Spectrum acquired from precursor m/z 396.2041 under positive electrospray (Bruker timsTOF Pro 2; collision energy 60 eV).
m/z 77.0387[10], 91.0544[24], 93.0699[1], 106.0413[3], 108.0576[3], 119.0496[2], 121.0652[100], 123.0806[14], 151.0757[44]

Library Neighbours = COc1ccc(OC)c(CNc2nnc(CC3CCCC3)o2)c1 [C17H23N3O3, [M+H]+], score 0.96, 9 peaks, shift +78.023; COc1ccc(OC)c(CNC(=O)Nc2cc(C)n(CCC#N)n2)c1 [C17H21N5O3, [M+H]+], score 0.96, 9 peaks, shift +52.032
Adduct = [M+H]+
Formula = C21H25N5O3
Fragments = 151.0757 C9H11O2+; 123.0806 C8H11O+; 121.0652 C8H9O+; 91.0544 C7H7+; 77.0387 C6H5+
Diagnostic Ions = 121.0652 = methoxybenzyl, 91.0544 = benzyl/tropylium, 77.0387 = phenyl
Smiles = COc1ccc(Cn2ncc3cc(C(=O)N(C)C4CCNC4)cnc32)c(OC)c1
